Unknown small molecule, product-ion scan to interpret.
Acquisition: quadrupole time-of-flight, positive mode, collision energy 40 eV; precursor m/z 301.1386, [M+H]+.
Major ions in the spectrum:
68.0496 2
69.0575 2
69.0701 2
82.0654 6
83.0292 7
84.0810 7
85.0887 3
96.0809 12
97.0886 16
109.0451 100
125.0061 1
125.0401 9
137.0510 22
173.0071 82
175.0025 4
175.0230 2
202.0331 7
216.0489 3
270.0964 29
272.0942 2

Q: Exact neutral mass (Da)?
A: 300.1308
Q: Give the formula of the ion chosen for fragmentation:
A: C14H22FN2O2S+
Q: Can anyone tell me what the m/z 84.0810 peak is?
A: C5H10N+
Q: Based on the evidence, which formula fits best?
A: C14H21FN2O2S
Q: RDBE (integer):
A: 5
Q: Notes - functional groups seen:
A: secondary amine; sulfonamide; benzene ring; piperidine; aryl fluoride
Q: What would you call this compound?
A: {[1-(2-fluoro-5-methylbenzenesulfonyl)piperidin-4-yl]methyl}(methyl)amine
Q: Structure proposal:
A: CNCC1CCN(S(=O)(=O)c2cc(C)ccc2F)CC1
